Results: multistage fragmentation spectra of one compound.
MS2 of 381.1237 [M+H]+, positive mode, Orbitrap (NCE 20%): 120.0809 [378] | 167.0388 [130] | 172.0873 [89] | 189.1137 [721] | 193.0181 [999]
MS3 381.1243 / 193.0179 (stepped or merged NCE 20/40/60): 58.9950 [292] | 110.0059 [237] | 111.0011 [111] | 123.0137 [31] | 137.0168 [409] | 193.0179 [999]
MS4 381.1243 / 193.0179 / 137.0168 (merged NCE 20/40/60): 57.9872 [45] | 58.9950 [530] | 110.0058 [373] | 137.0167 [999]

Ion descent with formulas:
C17H17N8OS+, minus C10H12N4 gives C7H5N4OS+, minus CN2O gives C6H5N2S+
Formula: C17H16N8OS
Smiles: O=C(NCc1ccccc1Cn1cncn1)Nc1cn[nH]c1-c1nccs1
